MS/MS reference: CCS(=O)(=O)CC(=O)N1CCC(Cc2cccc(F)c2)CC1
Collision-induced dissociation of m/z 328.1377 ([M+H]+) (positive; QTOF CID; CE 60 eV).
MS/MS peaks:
68.050 (152) = C4H6N+;
69.057 (88) = C4H7N+;
72.044 (106) = C3H6NO+;
82.065 (286) = C5H8N+;
83.073 (108) = C5H9N+;
84.081 (314) = C5H10N+;
109.045 (1000) = C7H6F+;
115.055 (178) = C9H7+;
126.091 (258) = C7H12NO+;
127.054 (91) = C10H7+;
128.062 (113) = C10H8+;
133.045 (337) = C9H6F+;
135.061 (301) = C9H8F+;
146.053 (192) = C10H7F+;
147.061 (711) = C10H8F+;
149.076 (269) = C10H10F+;
161.076 (151) = C11H10F+;
178.103 (201) = C11H13FN+;
192.118 (109) = C12H15FN+;
194.134 (111) = C12H17FN+
CCS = 179.5
